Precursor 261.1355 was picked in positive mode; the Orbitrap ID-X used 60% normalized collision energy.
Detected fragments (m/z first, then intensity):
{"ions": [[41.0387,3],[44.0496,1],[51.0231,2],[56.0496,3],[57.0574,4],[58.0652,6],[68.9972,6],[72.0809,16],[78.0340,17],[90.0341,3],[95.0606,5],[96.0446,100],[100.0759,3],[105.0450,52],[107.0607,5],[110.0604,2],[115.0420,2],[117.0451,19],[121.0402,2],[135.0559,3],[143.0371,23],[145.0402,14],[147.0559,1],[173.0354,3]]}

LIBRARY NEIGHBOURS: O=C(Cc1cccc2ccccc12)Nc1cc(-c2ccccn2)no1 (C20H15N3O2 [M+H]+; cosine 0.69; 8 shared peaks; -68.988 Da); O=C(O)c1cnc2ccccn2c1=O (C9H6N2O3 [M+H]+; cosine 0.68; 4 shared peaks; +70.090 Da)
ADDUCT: [M+H]+
CANDIDATE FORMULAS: C8H19F3N4S (-0.1 ppm), C11H21N2O3P (-2.9 ppm), C13H16N4O2 (+3.5 ppm), C12H21ClN2O2 (-3.6 ppm); 5 CHNOPSFCl formulas within 5 ppm
FORMULA: C13H16N4O2
SMILES: CNC(C)CNC(=O)c1cc(-c2ccccn2)no1
